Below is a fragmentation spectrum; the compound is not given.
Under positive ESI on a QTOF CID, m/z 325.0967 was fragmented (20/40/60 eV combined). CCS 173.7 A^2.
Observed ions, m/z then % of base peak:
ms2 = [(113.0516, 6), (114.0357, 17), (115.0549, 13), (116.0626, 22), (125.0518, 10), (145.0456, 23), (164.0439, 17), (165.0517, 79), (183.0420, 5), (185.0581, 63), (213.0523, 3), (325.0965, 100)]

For [M+H]+ the neutral molecule weighs 325.0967 - 1.0073 = 324.0894.
Tolerance 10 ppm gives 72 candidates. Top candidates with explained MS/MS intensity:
C11H10F2N8O2 -0.2 ppm, 100%
C13H13F5N2O2 -0.9 ppm, 100%
C16H12F4N2O +2.6 ppm, 100%
C14H9FN8O +3.4 ppm, 100%
Spectrum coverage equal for C16H12F4N2O and C11H10F2N8O2. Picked C16H12F4N2O, +2.6 ppm, RDBE 10.
Reading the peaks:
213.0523 C11H8F3O+, loss of C5H5FN2
183.0420 C10H6F3+, loss of C6H7FN2O
116.0626 C9H8+, loss of C7H5F4N2O
Pieces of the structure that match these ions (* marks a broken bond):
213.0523 *C(=O)C1(c2ccc(C(F)(F)F)cc2)CC1
183.0420 *C1(c2ccc(C(F)(F)F)cc2)CC1
116.0626 *c1ccc(C2(*)CC2)cc1
So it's O=C(Nc1ccncc1F)C1(c2ccc(C(F)(F)F)cc2)CC1, which fits C16H12F4N2O.
